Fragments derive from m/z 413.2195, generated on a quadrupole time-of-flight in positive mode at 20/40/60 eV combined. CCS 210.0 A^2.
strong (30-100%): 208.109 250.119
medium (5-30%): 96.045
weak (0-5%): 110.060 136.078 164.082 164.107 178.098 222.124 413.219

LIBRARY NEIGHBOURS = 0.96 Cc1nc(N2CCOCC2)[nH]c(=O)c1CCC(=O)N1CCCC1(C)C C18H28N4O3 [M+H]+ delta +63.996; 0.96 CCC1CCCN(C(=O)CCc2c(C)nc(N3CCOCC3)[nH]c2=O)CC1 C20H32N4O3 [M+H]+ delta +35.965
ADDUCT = [M+H]+
CANDIDATE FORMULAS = C21H36Cl2F2O (+2.7 ppm), C22H28N4O4 (+2.8 ppm), C18H32F3N2O3P (+4.8 ppm), C12H29ClF4N8O (+8.1 ppm), C18H24N10O2 (+9.3 ppm); 94 CHNOPSFCl formulas within 10 ppm
FORMULA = C22H28N4O4
FRAGMENTS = 250.119 C12H16N3O3+, 222.124 C11H16N3O2+, 208.109 C10H14N3O2+, 164.107 C10H14NO+, 164.082 C8H10N3O+, 96.045 C5H6NO+
SMILES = COc1ccc2c(c1)CCCN2C(=O)CCc1c(C)nc(N2CCOCC2)[nH]c1=O
